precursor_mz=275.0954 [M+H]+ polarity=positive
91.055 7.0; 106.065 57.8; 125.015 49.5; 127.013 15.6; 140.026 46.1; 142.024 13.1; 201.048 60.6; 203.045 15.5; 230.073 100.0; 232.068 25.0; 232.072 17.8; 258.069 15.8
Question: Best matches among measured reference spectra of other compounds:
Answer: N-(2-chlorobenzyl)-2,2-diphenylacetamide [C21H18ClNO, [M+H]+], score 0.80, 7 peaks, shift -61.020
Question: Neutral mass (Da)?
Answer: 274.0873
Question: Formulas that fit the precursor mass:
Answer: C12H16ClFN2O2 (-1.1 ppm), C15H15ClN2O (+3.0 ppm), C11H19N2O2PS (-8.6 ppm); 32 CHNOPSFCl formulas within 10 ppm
Question: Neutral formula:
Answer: C15H15ClN2O
Question: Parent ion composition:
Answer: C15H16ClN2O+
Question: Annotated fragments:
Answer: 258.069 C15H13ClNO+, 230.073 C14H13ClN+, 140.026 C7H7ClN+, 125.015 C7H6Cl+, 106.065 C7H8N+, 91.055 C7H7+
Question: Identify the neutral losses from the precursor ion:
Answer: H3N (ammonia) to 258.069, CH3NO (formamide (or NH3 + CO)) to 230.073
Question: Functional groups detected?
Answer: amide; primary amine; benzene ring; aryl chloride
Question: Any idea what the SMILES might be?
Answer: NC(C(=O)NCc1ccc(Cl)cc1)c1ccccc1
Question: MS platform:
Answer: Bruker timsTOF Pro 2
Question: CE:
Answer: 20 eV
Question: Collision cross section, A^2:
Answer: 169.4
